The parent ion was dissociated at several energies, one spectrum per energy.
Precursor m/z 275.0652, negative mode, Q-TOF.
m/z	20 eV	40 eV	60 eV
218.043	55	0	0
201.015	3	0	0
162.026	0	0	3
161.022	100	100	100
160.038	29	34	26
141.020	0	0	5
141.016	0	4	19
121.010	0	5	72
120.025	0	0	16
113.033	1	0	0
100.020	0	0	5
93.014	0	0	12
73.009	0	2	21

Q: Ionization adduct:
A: [M-H]-
Q: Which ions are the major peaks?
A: 218.043 C9H7F3NO2-, 161.022 C7H4F3O-, 141.016 C7H3F2O-, 121.010 C7H2FO-
Q: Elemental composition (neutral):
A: C11H11F3N2O3
Q: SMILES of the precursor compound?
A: FC(F)(F)c1cccc(OCC(=O)NC(=O)NC)c1
